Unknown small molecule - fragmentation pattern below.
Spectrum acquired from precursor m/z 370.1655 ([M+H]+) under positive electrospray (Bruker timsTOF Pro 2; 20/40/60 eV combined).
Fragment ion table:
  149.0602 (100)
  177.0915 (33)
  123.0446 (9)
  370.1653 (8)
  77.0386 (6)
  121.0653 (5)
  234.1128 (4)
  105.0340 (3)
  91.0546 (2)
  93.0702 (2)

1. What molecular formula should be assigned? C21H23NO5
2. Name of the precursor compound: 2-(2,3-dihydro-1,4-benzodioxin-6-yl)-N-[(2,3-dihydro-1,4-benzodioxin-6-yl)methyl]-2-methylpropanamide
3. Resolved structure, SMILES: CC(C)(C(=O)NCc1ccc2c(c1)OCCO2)c1ccc2c(c1)OCCO2
